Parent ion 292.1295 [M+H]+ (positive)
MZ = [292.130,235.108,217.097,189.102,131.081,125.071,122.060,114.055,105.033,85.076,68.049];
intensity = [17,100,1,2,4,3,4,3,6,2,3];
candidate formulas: C14H17N3O4 (+1.1 ppm), C12H19F2N3OS (+1.8 ppm), C7H14F5N7 (-3.0 ppm), C9H18ClN7O2 (+4.0 ppm), C8H18N7O3P (+4.6 ppm); 13 CHNOPSFCl formulas within 5 ppm
formula: C14H17N3O4
smiles: NCC(=O)N1CC(NC(=O)c2ccccc2)CC1C(=O)O
name: Danegaptide
instrument: Orbitrap ID-X
collision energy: NCE 20
